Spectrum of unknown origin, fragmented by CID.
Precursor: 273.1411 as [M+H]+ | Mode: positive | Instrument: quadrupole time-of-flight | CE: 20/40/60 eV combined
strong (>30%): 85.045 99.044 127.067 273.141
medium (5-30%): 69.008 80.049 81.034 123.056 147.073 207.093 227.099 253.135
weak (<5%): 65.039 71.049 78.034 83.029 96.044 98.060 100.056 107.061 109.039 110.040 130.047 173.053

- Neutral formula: C13H18F2N2O2
- Write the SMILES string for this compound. CCOC1CC(c2nc(C3CCC(F)(F)C3)no2)C1
